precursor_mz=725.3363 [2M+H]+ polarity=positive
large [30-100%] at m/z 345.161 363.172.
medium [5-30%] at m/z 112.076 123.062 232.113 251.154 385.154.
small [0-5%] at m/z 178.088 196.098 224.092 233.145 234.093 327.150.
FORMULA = C19H23FN2O4
FRAGMENTS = 345.161 C19H22FN2O3+; 251.154 C17H19N2+; 233.145 C14H18FN2+; 232.113 C14H15FNO+; 112.076 C6H10NO+
SMILES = Cc1ccc(CNC(=O)C2CCN(C(=O)C3(C(=O)O)CC3)CC2)cc1F
NAME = 1-(4-{[(3-fluoro-4-methylphenyl)methyl]carbamoyl}piperidine-1-carbonyl)cyclopropane-1-carboxylic acid
INSTRUMENT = Bruker timsTOF Pro 2
COLLISION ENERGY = 20/40/60 eV combined
CCS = 263.4
